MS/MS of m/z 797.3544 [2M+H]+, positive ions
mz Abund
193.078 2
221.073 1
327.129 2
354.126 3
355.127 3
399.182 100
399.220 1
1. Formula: C24H22N4O2
2. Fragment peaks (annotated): 399.182 C24H23N4O2+
3. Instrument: Bruker timsTOF Pro 2
4. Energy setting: 20/40/60 eV combined
5. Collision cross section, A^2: 289.3
